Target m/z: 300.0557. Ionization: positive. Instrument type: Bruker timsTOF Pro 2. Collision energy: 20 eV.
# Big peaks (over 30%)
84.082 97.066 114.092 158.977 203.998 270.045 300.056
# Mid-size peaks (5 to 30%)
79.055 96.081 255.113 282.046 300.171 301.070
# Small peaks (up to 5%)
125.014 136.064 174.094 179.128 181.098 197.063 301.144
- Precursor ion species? [M+H-H2O]+
- What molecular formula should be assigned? C14H17Cl2NO3
- Any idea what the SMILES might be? O=C(Cc1cc(Cl)ccc1Cl)NCC1(O)CCOCC1
